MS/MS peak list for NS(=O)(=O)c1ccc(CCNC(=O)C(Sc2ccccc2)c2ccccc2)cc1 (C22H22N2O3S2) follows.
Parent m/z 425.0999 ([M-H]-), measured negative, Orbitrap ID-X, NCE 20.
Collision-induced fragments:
182.027   20% / 199.057   22% / 225.032   100%
